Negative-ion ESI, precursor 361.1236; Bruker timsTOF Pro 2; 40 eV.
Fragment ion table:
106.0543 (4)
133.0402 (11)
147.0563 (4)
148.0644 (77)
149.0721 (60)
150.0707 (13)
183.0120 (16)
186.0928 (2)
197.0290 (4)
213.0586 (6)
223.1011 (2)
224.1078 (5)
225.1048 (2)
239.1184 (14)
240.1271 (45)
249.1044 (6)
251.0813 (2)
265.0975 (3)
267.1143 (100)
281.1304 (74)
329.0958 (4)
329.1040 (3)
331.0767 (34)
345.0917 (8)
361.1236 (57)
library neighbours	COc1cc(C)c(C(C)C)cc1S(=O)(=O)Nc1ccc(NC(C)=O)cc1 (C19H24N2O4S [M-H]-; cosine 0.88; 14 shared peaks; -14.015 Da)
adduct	[M-H]-
formula	C18H22N2O4S
name	N-{4-[2-methoxy-5-(propan-2-yl)benzenesulfonamido]phenyl}acetamide
smiles	COc1ccc(C(C)C)cc1S(=O)(=O)Nc1ccc(NC(C)=O)cc1
